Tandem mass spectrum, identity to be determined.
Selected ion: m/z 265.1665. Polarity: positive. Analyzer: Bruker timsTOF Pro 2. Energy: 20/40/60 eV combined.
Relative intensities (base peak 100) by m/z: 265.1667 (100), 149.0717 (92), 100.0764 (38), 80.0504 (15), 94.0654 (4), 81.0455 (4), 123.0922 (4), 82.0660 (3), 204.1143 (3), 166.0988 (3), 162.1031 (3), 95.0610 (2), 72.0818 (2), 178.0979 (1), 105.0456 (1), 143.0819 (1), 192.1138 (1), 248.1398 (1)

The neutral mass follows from [M+H]+ as 265.1665 - 1.0073 = 264.1592 Da.
Only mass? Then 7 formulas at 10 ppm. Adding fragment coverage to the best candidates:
C10H21FN4O3 -2.1 ppm, 35%
C13H20N4O2 +2.3 ppm, 100%
C11H25N2O3P -4.0 ppm, 31%
C8H21ClN8 +5.5 ppm, 82%
Unlike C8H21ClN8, C13H20N4O2 can explain m/z 143.0819, namely as C6H11N2O2+.
Fragment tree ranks C13H20N4O2 first (+2.3 ppm, RDBE 6).
Formulas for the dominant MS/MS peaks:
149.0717 C8H9N2O+, loss of C5H12N2O
123.0922 C7H11N2+, loss of C6H10N2O2
100.0764 C5H10NO+, loss of C8H11N3O
81.0455 C4H5N2+, loss of C9H16N2O2
80.0504 C5H6N+, loss of C8H15N3O2
So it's Cn1nc(C(=O)NCC2CNCCO2)cc1C1CC1, which fits C13H20N4O2.
